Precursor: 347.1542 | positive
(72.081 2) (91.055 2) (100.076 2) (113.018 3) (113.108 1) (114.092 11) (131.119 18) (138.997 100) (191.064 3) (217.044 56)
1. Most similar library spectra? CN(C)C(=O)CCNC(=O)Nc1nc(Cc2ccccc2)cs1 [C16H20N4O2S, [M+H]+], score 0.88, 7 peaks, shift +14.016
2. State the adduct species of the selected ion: [M+H]+
3. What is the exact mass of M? 346.1463
4. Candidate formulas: C9H24ClFN8OS (+0.8 ppm), C17H22N4O2S (+1.7 ppm), C9H26N6O4S2 (+3.5 ppm), C11H25Cl2FN6O (+5.3 ppm), C21H24ClFO (-8.8 ppm); 70 CHNOPSFCl formulas within 10 ppm
5. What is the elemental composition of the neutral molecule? C17H22N4O2S
6. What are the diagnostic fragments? 91.055 = benzyl/tropylium
7. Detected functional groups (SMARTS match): amide; urea; benzene ring; thiazole
8. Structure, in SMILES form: CNC(=O)C(C)(C)CNC(=O)Nc1nc(Cc2ccccc2)cs1
9. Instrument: Bruker timsTOF Pro 2
10. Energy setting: 40 eV
11. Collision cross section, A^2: 185.8
